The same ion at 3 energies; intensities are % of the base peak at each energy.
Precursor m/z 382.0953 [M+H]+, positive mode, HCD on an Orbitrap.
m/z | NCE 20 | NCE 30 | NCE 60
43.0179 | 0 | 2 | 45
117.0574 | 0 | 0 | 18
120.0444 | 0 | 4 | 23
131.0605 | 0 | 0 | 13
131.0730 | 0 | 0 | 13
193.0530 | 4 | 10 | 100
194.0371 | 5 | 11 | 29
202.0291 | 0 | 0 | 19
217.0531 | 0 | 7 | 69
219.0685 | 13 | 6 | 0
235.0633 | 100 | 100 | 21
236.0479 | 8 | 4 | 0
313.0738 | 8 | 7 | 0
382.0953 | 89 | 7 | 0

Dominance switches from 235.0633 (C12H12ClN2O+) to 193.0530 (C10H10ClN2+) across the collision energy range.
1. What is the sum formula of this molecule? C20H16ClN3O3
2. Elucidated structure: C1(=O)C2C(C(C)=O)=NN(c3cccc(Cl)c3C)C2C(=O)N1c1ccccc1
3. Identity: 3-acetyl-1-(3-chloro-2-methylphenyl)-5-phenyl-3a,6a-dihydropyrrolo[3,4-c]pyrazole-4,6(1H,5H)-dione
